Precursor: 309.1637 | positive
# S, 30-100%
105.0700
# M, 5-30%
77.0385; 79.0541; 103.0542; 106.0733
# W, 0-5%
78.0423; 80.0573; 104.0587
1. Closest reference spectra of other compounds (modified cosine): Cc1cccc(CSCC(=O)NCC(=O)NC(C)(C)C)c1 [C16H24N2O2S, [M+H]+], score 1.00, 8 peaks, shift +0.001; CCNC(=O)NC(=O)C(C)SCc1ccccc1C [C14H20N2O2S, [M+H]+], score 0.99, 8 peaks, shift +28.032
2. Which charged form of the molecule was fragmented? [M+H]+
3. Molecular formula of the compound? C16H24N2O2S
4. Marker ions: 77.0385 = phenyl
5. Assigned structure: Cc1ccc(CSCC(=O)NCC(=O)NC(C)(C)C)cc1
6. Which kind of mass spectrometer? Bruker timsTOF Pro 2
7. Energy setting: 60 eV
8. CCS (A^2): 172.8
